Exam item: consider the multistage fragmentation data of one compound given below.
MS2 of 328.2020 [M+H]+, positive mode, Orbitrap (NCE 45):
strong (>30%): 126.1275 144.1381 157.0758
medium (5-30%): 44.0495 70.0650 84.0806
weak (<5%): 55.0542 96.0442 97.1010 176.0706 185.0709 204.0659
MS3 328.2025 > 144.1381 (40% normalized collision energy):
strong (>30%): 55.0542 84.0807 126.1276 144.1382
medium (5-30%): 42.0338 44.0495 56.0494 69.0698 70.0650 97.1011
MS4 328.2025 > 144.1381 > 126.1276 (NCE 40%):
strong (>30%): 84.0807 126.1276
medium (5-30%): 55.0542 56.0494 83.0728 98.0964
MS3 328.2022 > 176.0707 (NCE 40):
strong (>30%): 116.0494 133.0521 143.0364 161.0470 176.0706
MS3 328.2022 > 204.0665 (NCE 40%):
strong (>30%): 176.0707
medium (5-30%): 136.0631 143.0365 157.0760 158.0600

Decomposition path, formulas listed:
C19H26N3O2+ -(C11H8N2O)-> C8H18NO+ -(H2O)-> C8H16N+
Formula	C19H25N3O2
Smiles	CCC1(CO)CCN(C(=O)Cc2ccn(-c3ccccc3)n2)CC1
